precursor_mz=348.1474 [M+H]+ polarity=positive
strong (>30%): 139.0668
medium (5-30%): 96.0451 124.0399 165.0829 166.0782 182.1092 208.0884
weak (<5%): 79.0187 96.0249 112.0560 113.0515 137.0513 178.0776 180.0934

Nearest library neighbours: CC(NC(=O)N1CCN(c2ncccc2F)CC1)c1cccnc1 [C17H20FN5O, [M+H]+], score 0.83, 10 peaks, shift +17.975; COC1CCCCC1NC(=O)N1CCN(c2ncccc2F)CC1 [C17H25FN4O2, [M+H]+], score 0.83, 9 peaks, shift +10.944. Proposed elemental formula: C16H18FN5O3. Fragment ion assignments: 208.0884 C10H11FN3O+, 139.0668 C7H8FN2+, 124.0399 C6H6NO2+. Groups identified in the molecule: amide; urea; pyridine; piperazine; furan; aryl fluoride. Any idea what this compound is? N-[(5-carbamoylfuran-2-yl)methyl]-4-(3-fluoropyridin-2-yl)piperazine-1-carboxamide. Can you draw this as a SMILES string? NC(=O)c1ccc(CNC(=O)N2CCN(c3ncccc3F)CC2)o1. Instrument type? Bruker timsTOF Pro 2. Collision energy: 40 eV. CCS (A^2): 169.8.
